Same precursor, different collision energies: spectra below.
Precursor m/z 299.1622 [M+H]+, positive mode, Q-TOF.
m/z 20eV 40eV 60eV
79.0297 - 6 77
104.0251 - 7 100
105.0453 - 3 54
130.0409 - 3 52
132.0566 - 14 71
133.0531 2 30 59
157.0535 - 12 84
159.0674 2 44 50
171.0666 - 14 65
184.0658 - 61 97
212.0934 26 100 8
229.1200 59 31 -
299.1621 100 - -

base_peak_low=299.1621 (C15H19N6O+); base_peak_high=104.0251 (C5H2N3+)
{"fragments": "229.1200 C11H13N6+, 212.0934 C11H10N5+, 171.0666 C9H7N4+, 159.0674 C8H7N4+, 157.0535 C8H5N4+, 133.0531 C6H5N4+, 132.0566 C7H6N3+, 130.0409 C7H4N3+", "formula": "C15H18N6O", "smiles": "CC(C)c1nc(C2CCCN(c3nccnc3C#N)C2)no1"}
